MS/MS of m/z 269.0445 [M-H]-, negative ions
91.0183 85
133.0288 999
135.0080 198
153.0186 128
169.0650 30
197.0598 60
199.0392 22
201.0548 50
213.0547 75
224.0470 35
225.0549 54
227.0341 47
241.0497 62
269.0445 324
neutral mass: 270.0528
candidate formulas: C10H10F4O4 (+0.9 ppm), C8H7FN6O4 (+1.8 ppm), C6H9F3N6OS (+2.6 ppm), C15H10O5 (-3.9 ppm), C11H6F4N4 (-4.0 ppm); 19 CHNOPSFCl formulas within 5 ppm
formula: C15H10O5
fragments: 135.0080 C7H3O3-; 133.0288 C8H5O2-; 91.0183 C6H3O-
np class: Shikimates and Phenylpropanoids / Flavonoids / Aurones
smiles: O=C1C(=Cc2ccc(O)c(O)c2)Oc2cc(O)ccc21
name: Sulfuretin
reported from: Toxicodendron vernicifluum, Dalbergia odorifera, Astragalus microcephalus, Dipteryx odorata, among others
instrument: Orbitrap ID-X
collision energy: NCE 45%
